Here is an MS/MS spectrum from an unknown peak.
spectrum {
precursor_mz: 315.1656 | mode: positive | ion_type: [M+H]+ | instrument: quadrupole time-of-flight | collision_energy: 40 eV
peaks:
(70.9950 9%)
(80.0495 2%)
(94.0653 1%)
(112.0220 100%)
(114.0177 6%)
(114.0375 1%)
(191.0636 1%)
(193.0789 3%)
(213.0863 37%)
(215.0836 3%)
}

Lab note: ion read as [M+H]+, so M = 315.1656 - 1.0073 = 314.1583 Da.
formula_candidates=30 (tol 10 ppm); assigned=C14H23FN4OS; error=+2.1 ppm; rdbe=5
Here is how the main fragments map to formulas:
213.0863 C10H14FN2S+, loss of C4H10N2O
193.0789 C10H13N2S+, loss of C4H11FN2O
112.0220 C5H6NS+, loss of C9H18FN3O
Cleavage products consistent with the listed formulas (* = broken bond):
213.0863 *CC1CC(F)CN1Cc1csc(C)n1
193.0789 *CC1CC(*)CN1Cc1csc(C)n1
112.0220 *Cc1csc(C)n1
Conclusion: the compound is CNC(=O)CN(C)CC1CC(F)CN1Cc1csc(C)n1, formula C14H23FN4OS.
